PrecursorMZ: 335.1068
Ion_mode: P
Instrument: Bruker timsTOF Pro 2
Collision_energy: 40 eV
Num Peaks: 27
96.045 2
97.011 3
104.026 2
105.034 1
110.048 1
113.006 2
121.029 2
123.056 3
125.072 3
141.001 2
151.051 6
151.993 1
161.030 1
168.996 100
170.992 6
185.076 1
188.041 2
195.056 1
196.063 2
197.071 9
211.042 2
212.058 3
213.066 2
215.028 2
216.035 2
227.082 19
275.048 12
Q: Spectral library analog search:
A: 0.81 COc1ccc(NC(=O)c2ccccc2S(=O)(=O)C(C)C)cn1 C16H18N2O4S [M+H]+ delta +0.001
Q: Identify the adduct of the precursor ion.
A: [M+H]+
Q: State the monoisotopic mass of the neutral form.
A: 334.0987
Q: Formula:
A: C16H18N2O4S
Q: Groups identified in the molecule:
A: amide; sulfone; methoxy; benzene ring; pyridine
Q: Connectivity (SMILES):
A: CCCS(=O)(=O)c1ccccc1C(=O)Nc1ccc(OC)nc1
